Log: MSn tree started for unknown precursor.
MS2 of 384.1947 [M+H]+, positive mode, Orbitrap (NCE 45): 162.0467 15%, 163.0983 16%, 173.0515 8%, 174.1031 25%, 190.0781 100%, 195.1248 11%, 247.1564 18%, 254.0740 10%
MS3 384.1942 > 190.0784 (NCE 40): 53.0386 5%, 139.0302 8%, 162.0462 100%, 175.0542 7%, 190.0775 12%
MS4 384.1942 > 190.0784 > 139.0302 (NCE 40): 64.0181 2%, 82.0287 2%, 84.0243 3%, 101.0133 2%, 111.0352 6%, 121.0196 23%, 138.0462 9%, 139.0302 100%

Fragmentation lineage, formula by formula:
C19H23FN7O+ -(C9H14N4O)-> C10H9FN3+
- MolecularFormula: C19H22FN7O
- Annotated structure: Cc1nc(C(=O)N(C)C)nc(N2CCC(Nc3ncc(C#N)cc3F)C2)c1C
